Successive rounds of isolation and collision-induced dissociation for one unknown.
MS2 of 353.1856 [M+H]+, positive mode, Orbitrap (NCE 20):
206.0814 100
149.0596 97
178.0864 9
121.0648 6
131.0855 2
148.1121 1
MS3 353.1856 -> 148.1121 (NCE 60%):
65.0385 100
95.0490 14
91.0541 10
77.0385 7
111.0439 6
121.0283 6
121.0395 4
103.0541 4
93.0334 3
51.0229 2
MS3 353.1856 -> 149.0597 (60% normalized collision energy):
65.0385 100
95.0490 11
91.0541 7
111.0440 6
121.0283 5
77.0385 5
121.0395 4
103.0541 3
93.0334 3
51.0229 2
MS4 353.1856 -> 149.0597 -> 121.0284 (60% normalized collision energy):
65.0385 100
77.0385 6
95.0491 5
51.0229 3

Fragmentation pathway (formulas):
C21H25N2O3+ -(C11H11NO3)-> C10H14N+
C21H25N2O3+ -(C12H16N2O)-> C9H9O2+ -(C2H4)-> C7H5O2+
formula: C21H24N2O3
smiles: C(=O)(CNC(=O)c1ccccc1OCC)NC1CC(c2ccccc2)C1
